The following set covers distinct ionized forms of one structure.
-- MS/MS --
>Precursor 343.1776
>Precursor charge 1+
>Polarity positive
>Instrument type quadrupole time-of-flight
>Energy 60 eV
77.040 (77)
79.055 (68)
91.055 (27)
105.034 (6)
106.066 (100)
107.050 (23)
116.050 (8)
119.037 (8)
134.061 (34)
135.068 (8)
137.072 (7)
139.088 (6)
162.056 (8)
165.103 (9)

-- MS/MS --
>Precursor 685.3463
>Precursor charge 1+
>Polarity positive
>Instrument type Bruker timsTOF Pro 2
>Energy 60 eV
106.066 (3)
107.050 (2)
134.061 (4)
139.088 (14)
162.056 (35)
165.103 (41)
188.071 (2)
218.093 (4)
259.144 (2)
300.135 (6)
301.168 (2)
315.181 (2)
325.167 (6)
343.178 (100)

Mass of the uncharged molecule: 342.1703 from 343.1776 as [M+H]+, 342.1695 from 685.3463 as [2M+H]+.
Question: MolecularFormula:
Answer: C18H22N4O3
Question: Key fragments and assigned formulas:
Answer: from the [2M+H]+ precursor, 343.178 C18H23N4O3+, 325.167 C18H21N4O2+, 165.103 C9H13N2O+, 162.056 C9H8NO2+, 139.088 C7H11N2O+
Question: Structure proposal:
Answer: C1(C)C(c2nnc(C)o2)CCCN1C(=O)c1cc(C2CC2)[nH]c(=O)c1
